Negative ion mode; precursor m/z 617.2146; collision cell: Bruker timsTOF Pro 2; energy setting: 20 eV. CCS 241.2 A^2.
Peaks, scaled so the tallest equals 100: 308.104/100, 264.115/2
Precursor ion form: [2M-H]-
Give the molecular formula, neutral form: C17H15N3O3
Key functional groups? carboxylic acid, amide, benzene ring, imidazole
Compound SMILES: O=C(CCc1ccccc1C(=O)O)Nc1nc2ccccc2[nH]1
